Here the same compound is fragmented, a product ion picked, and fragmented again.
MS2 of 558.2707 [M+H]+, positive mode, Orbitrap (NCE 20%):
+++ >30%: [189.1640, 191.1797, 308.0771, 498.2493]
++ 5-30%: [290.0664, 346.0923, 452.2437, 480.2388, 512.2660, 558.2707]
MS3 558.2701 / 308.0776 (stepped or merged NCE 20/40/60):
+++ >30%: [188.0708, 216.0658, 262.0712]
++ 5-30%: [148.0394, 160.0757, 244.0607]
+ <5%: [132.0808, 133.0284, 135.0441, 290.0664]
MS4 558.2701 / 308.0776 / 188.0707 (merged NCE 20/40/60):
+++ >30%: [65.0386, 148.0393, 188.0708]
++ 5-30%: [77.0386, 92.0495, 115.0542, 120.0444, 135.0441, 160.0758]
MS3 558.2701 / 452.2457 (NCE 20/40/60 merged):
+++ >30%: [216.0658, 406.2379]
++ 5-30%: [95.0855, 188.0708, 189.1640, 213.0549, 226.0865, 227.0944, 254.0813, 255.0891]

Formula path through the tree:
C30H40NO9+, minus C16H26O2 gives C14H14NO7+, minus C3H4O5 gives C11H10NO2+
C30H40NO9+, minus C3H6O4 gives C27H34NO5+
What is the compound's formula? C30H39NO9. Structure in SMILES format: CC(=O)OC1CCC2(C)C(CCC(C)C23Cc2c(O)cc4c(c2O3)CN(C(CCC(=O)O)C(=O)O)C4=O)C1(C)C.
